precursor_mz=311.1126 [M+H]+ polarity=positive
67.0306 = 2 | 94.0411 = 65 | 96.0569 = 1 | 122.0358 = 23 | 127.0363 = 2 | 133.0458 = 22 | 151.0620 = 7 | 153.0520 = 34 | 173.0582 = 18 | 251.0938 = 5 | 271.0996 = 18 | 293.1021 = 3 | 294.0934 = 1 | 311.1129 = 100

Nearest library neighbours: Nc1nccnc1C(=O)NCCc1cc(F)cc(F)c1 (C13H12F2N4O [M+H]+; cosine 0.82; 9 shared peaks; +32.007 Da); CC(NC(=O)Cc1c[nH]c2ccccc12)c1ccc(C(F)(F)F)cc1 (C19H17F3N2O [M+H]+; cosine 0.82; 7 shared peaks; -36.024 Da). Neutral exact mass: 310.1041. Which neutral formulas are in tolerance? C12H18F3N2O2P (-1.5 ppm), C14H13F3N4O (+3.8 ppm), C10H18F4O6 (+4.4 ppm), C14H21F3S2 (+5.3 ppm), C17H12F2N4 (+7.5 ppm); 47 CHNOPSFCl formulas within 10 ppm. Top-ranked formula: C14H13F3N4O. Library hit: 3-amino-N-{2-[4-(trifluoromethyl)phenyl]ethyl}pyrazine-2-carboxamide. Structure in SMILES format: FC(F)(F)c1ccc(CCNC(=O)c2nccnc2N)cc1. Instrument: Bruker timsTOF Pro 2. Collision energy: 20/40/60 eV combined. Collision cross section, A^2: 165.8.
